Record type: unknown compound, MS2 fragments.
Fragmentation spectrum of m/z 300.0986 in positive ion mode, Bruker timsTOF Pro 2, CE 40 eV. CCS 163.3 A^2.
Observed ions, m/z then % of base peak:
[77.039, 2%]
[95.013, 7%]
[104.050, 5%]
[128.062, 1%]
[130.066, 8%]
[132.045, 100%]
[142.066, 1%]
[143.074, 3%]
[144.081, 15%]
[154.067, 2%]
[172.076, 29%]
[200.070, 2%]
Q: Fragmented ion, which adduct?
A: [M+H]+
Q: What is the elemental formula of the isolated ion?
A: C15H14N3O4+
Q: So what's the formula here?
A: C15H13N3O4
Q: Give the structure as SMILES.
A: O=C(Nc1cccc(CN2C(=O)CNC2=O)c1)c1ccco1
